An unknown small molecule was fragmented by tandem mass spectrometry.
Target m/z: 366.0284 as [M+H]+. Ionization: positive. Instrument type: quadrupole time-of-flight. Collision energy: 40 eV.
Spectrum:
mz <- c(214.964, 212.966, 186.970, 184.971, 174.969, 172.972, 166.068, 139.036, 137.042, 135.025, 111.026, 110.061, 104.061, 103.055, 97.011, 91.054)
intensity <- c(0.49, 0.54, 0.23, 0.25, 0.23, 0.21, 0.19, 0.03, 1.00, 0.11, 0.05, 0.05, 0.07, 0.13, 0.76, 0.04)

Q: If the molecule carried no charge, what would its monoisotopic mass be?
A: 365.0197
Q: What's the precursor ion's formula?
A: C15H17BrN3OS+
Q: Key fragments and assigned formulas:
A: 212.966 C7H6BrN2O+; 184.971 C6H6BrN2+; 172.972 C5H6BrN2+; 166.068 C9H12NS+; 137.042 C8H9S+; 135.025 C8H7S+; 111.026 C6H7S+; 97.011 C5H5S+
Q: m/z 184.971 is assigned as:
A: C6H6BrN2+
Q: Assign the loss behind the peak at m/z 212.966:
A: C8H11NS
Q: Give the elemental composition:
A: C15H16BrN3OS
Q: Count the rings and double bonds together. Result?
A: 9
Q: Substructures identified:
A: amide, tertiary amine, pyridine, pyrrolidine, thiophene, aryl bromide
Q: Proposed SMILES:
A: O=C(CN1CCCC1c1cccs1)Nc1ccc(Br)cn1
